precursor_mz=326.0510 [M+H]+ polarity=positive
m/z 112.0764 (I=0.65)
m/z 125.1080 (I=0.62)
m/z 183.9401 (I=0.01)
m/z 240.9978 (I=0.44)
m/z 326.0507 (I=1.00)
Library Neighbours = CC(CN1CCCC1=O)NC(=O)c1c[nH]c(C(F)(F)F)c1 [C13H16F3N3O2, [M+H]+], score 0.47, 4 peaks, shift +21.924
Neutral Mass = 325.0426
Formula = C13H16BrN3O2
Fragments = 240.9978 C9H10BrN2O+; 125.1080 C7H13N2+; 112.0764 C6H10NO+
Smiles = CN(CCN1CCCC1=O)C(=O)c1ncccc1Br
Instrument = Bruker timsTOF Pro 2
Collision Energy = 20 eV
Ccs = 157.6
